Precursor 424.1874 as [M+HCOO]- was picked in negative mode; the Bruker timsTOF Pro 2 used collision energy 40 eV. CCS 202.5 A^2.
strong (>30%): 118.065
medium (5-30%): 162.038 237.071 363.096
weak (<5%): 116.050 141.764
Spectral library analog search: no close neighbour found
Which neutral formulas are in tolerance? C22H25N3O3 (-1.0 ppm), C13H27FN7O3P (-1.3 ppm), C17H25F4N3O2 (+2.4 ppm), C12H26FN9O2S (-5.9 ppm), C17H31FNO5P (-8.4 ppm); 58 CHNOPSFCl formulas within 10 ppm
Which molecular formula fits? C22H25N3O3
Formula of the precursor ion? C23H26N3O5-
Annotate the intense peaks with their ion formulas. 118.065 C8H8N-
Suggested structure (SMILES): Cc1ccc(C(=O)N2CCOCC2)cc1NCC(=O)N1CCc2ccccc21
